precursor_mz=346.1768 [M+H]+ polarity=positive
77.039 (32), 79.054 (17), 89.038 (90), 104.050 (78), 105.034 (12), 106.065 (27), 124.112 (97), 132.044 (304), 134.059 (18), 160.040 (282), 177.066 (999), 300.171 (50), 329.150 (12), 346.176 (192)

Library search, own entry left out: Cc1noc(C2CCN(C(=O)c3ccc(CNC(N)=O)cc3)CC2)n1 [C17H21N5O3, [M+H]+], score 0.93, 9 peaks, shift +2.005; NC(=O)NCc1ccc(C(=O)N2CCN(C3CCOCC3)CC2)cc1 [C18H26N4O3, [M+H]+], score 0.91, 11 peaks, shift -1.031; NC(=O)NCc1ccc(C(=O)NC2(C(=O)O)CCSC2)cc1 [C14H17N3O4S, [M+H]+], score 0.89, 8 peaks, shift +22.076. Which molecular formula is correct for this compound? C18H23N3O4. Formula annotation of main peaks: 177.066 C9H9N2O2+, 160.040 C9H6NO2+, 132.044 C8H6NO+. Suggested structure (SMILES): NC(=O)NCc1ccc(C(=O)N2C(C(=O)O)CC3CCCCC32)cc1. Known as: 1-{4-[(carbamoylamino)methyl]benzoyl}-octahydro-1H-indole-2-carboxylic acid. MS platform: Bruker timsTOF Pro 2. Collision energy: stepped 20/40/60 eV. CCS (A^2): 176.6.
